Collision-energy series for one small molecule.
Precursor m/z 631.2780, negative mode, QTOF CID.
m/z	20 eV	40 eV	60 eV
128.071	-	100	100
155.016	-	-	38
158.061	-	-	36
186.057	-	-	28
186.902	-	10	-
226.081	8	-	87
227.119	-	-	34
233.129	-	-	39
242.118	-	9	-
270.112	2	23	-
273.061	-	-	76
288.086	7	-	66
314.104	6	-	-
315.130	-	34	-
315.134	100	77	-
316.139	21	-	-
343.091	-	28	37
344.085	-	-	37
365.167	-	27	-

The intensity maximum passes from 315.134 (C17H19N2O4-) at low energy to 128.071 (C6H10NO2-) at high energy.
Q: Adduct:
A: [2M-H]-
Q: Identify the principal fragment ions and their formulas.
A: 315.134 C17H19N2O4-, 270.112 C16H16NO3-, 233.129 C13H17N2O2-, 227.119 C14H15N2O-, 186.057 C11H8NO2-, 158.061 C10H8NO-, 128.071 C6H10NO2-
Q: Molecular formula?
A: C17H20N2O4
Q: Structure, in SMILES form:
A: COc1ccc2[nH]cc(CC(=O)N3CCCCC3C(=O)O)c2c1
